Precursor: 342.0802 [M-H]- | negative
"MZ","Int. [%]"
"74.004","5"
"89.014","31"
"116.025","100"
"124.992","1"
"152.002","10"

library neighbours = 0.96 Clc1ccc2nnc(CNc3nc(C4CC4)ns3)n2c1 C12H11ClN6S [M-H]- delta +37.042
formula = C13H18ClN5O2S
fragments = 152.002 C6H3ClN3-; 116.025 C6H2N3-
smiles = O=S(=O)(NCc1nnc2ccc(Cl)cn12)N1CCCCCC1
instrument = Bruker timsTOF Pro 2
collision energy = 40 eV
ccs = 177.1
